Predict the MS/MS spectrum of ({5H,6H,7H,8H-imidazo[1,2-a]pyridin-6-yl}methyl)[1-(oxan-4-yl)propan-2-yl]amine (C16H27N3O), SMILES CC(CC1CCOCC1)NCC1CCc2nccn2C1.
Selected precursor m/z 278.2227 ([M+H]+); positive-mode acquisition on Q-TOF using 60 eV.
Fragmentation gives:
{79.055, 9} [C6H7+] {81.045, 41} [C4H5N2+] {81.070, 16} [C6H9+] {82.053, 25} [C4H6N2+] {83.049, 44} [C5H7O+] {95.061, 14} [C5H7N2+] {107.061, 24} [C6H7N2+] {119.061, 19} [C7H7N2+] {120.069, 9} [C7H8N2+] {121.076, 100} [C7H9N2+] {123.092, 42} [C7H11N2+] {135.092, 23} [C8H11N2+]
Collision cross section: 168.2
